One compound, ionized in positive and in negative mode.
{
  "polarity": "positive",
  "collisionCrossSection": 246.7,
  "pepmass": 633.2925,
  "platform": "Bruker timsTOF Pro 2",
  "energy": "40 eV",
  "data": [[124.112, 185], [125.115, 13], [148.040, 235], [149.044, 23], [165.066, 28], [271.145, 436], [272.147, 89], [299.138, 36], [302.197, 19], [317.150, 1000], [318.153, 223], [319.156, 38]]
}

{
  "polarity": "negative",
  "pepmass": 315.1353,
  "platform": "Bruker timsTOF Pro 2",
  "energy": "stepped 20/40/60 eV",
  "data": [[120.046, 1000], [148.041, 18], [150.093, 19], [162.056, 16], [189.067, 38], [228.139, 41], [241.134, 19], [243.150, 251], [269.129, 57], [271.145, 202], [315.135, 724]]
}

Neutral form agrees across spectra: 316.1426 from 633.2925 as [2M+H]+, 316.1426 from 315.1353 as [M-H]-.
- Which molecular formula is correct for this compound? C17H20N2O4
- Formula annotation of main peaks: from the [2M+H]+ precursor, 317.150 C17H21N2O4+, 299.138 C17H19N2O3+, 271.145 C16H19N2O2+, 148.040 C8H6NO2+, 124.112 C8H14N+
- Tentative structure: NC(=O)c1ccc(C(=O)N2C(C(=O)O)CC3CCCCC32)cc1
